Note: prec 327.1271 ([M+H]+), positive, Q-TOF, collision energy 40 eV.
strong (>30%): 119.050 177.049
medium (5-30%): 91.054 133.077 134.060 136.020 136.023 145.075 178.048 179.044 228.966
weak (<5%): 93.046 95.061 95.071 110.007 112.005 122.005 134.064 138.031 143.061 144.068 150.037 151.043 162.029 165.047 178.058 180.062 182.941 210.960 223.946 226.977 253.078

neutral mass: 326.1201
precursor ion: C17H19N4OS+
fragments: 177.049 C9H9N2S+; 133.077 C8H9N2+; 119.050 C8H7O+
diagnostic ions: 91.054 = benzyl/tropylium
formula: C17H18N4OS
rdbe: 11
groups: amide; secondary amine; benzene ring; thiophene; pyrazole
name: 3-[({[1-methyl-3-(thiophen-2-yl)-1H-pyrazol-4-yl]methyl}amino)methyl]benzamide
smiles: Cn1cc(CNCc2cccc(C(N)=O)c2)c(-c2cccs2)n1
